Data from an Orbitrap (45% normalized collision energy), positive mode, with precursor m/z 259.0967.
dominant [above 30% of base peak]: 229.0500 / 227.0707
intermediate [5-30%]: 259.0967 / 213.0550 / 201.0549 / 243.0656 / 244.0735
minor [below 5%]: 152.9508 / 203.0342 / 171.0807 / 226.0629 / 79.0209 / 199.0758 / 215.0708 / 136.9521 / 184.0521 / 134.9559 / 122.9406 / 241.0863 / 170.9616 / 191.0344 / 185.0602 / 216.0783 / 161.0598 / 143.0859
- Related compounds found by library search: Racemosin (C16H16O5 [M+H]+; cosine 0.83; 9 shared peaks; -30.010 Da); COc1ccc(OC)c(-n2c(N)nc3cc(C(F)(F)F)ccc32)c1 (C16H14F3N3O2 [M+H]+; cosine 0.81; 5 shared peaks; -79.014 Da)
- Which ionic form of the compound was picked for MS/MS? [M+H]+
- Give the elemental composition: C15H14O4
- Formula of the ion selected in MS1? C15H15O4+
- What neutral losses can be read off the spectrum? CH4O (methanol) to 227.0707
- Chemical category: Phenylpropanoids and polyketides > Coumarins and derivatives > Pyranocoumarins
- Molecular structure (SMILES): COc1c2c(cc3oc(=O)ccc13)OC(C)(C)C=C2
- Common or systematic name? Xanthoxyletin
- Organism(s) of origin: Clausena excavata, Citrus maxima, Pleiospermium alatum and others
